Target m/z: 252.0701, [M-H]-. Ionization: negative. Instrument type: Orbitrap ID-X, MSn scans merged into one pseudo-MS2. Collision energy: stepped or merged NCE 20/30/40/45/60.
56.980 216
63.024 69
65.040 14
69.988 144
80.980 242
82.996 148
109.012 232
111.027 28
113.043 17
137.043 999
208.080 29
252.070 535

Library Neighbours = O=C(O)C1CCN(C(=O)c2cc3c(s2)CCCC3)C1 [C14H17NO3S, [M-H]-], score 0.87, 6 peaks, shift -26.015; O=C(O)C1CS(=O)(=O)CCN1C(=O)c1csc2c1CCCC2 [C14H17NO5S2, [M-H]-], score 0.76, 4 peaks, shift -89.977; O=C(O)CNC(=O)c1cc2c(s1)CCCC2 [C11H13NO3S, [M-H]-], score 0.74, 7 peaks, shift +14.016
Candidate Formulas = C12H15NO3S (+0.4 ppm), C10H17F2NS2 (+1.3 ppm), C9H13F2NO5 (+4.7 ppm); 9 CHNOPSFCl formulas within 5 ppm
Formula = C12H15NO3S
Fragments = 137.043 C8H9S-; 109.012 C6H5S-; 82.996 C4H3S-; 80.980 C4HS-
Groups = carboxylic acid; amide; thiophene
Smiles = CC(NC(=O)c1csc2c1CCCC2)C(=O)O
